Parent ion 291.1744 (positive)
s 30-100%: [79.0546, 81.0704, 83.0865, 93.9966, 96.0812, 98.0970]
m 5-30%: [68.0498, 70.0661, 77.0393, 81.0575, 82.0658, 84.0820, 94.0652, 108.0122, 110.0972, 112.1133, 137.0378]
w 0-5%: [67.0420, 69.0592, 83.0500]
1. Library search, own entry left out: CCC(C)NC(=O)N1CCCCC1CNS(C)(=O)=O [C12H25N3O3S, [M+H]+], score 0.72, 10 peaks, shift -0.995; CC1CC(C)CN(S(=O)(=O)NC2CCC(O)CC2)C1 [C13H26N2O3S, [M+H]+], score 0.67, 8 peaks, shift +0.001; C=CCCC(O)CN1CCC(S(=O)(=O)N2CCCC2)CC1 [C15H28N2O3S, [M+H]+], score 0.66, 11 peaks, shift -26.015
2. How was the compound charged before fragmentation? [M+H]+
3. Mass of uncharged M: 290.1664
4. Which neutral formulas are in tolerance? C11H20F2N6O (+1.6 ppm), C13H26N2O3S (+2.4 ppm), C18H23FO2 (-3.7 ppm), C11H23FN6S (-6.1 ppm), C15H24F2O3 (-7.7 ppm); 13 CHNOPSFCl formulas within 10 ppm
5. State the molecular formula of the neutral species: C13H26N2O3S
6. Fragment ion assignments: 98.0970 C6H12N+, 96.0812 C6H10N+, 93.9966 CH4NO2S+, 81.0704 C6H9+, 79.0546 C6H7+
7. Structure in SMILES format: CN(C1CCCCC1)S(=O)(=O)N1CCCC(O)CC1
8. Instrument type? Bruker timsTOF Pro 2
9. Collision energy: 60 eV
10. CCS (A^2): 164.5
